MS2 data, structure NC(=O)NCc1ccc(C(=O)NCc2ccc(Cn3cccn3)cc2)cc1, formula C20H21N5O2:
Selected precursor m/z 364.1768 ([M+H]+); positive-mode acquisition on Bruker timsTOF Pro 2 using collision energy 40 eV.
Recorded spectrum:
+++ 30-100%: 160.0401; 177.0666 | ++ 5-30%: 132.0450 | + 0-5%: 89.0388; 134.0608; 253.1328; 279.1126
